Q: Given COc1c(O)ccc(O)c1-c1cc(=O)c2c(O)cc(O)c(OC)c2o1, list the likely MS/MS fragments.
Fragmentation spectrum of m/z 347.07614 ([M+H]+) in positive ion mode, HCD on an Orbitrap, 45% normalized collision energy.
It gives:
142.02591 <0.07>,
150.03096 <0.15> C8H6O3+,
162.03084 <0.03> C9H6O3+,
165.01810 <0.03> C8H5O4+,
169.01312 <0.30>,
181.01308 <0.06>,
183.02890 <0.07>,
194.02071 <0.06> C9H6O5+,
286.04732 <0.18> C15H10O6+,
289.03467 <0.16> C14H9O7+,
302.04169 <0.03> C15H10O7+,
314.04228 <1.00> C16H10O7+,
317.02924 <0.42> C15H9O8+,
331.04489 <0.05> C16H11O8+,
332.05261 <0.69> C16H12O8+,
347.07585 <0.12> C17H15O8+
